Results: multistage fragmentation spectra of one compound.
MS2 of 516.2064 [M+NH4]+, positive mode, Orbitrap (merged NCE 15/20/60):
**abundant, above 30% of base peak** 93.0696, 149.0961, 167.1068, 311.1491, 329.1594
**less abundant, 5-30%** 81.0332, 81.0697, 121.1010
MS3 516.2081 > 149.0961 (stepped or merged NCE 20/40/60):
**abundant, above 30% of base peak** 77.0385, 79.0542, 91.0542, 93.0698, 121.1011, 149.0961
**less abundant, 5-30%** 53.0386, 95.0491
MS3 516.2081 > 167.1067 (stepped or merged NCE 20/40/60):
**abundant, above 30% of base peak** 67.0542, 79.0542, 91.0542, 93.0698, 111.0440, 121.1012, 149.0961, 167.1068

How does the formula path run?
C23H34NO12+ -(C13H21NO11)-> C10H13O+
C23H34NO12+ -(C13H19NO10)-> C10H15O2+
Formula	C23H30O12
Smiles	C(OC(=O)C1=CCC(C(C)(C)O)CC1)C1OC(Oc2c(O)cc(C(=O)O)cc2O)C(O)C(O)C1O
Main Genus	Eucalyptus
